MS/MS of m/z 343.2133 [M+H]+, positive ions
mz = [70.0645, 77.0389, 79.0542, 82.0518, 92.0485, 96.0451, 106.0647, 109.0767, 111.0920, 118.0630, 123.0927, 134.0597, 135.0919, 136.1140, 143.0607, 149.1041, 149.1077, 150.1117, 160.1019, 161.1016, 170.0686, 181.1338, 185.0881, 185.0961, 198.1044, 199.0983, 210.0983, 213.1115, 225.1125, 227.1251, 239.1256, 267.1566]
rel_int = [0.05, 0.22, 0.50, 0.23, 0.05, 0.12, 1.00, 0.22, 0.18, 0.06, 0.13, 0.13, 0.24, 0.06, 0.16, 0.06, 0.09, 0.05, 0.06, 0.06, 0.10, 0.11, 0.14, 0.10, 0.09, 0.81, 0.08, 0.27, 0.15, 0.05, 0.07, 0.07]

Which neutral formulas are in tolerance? C19H26N4O2 (+1.3 ppm), C9H27FN10OS (-4.0 ppm), C18H31ClN2O2 (-4.0 ppm); 34 CHNOPSFCl formulas within 10 ppm
Based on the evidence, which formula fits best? C19H26N4O2
Best-matching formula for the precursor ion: C19H27N4O2+
Exercise: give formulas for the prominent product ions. 135.0919 C8H11N2+; 109.0767 C6H9N2+; 106.0647 C7H8N+; 82.0518 C4H6N2+; 77.0389 C6H5+
What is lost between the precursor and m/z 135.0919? C11H16N2O2
Structure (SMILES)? Cc1nn(C)c(C)c1C1OCCC1CNC(=O)c1cc[nH]c1C1CC1
Which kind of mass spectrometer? Bruker timsTOF Pro 2
Collision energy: 60 eV
CCS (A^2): 177.3
